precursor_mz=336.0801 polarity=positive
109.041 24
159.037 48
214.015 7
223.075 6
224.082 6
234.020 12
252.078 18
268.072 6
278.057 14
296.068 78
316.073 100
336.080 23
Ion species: [M+H]+
Based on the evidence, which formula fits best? C15H11F2N3O4
Main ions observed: 316.073 C15H11FN3O4+, 296.068 C15H10N3O4+, 159.037 C6H5F2N2O+
Structural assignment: C(=O)(O)c1cc2cc(NC(=O)c3cnn(C)c3C(F)F)ccc2o1
Which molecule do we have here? 5-[5-(difluoromethyl)-1-methyl-1H-pyrazole-4-amido]-1-benzofuran-2-carboxylic acid
Instrument: Bruker timsTOF Pro 2
Collision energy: stepped 20/40/60 eV
Collision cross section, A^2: 176.5
